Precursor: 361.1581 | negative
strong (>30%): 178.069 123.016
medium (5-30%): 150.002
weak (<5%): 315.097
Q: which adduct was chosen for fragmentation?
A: [M-H]-
Q: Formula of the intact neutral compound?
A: C19H26N2O3S
Q: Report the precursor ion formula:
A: C19H25N2O3S-
Q: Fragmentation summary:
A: 315.097 C17H17NO3S-, 178.069 C10H12NS-, 150.002 C7H4NOS-, 123.016 C6H5NS-
Q: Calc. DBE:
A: 8
Q: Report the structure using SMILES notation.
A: CCOC(=O)N1CCC(C(=O)N2CCC(C)Sc3ccccc32)CC1
Q: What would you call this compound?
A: ethyl 4-(2-methyl-2,3,4,5-tetrahydro-1,5-benzothiazepine-5-carbonyl)piperidine-1-carboxylate
Q: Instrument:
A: Bruker timsTOF Pro 2
Q: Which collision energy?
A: 40 eV
Q: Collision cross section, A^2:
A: 192.1
